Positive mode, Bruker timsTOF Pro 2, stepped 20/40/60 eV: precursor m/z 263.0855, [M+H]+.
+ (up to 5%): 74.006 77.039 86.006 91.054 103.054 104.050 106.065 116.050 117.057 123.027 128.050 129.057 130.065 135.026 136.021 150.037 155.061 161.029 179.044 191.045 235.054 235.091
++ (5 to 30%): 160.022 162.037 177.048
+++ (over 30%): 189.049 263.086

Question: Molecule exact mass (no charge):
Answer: 262.0776
Question: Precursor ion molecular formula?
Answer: C13H15N2O2S+
Question: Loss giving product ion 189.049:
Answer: C3H6O2
Question: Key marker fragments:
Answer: 77.039 = phenyl
Question: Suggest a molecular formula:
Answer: C13H14N2O2S
Question: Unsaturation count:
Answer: 8
Question: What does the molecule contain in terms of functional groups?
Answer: amide; benzene ring
Question: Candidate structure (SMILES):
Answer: CCOCC(=O)Nc1cc(-c2ccccc2)ns1
